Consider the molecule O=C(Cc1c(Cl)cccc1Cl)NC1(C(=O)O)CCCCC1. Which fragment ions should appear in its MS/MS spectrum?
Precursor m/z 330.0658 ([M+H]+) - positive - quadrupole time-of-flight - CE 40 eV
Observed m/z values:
<mz_array>98.0972 158.9772 81.0702 144.1031</mz_array>
<intensity_array>100 44 6 4</intensity_array>
<ann>"C6H12N+" "C7H5Cl2+" "C6H9+" "C7H14NO2+"</ann>
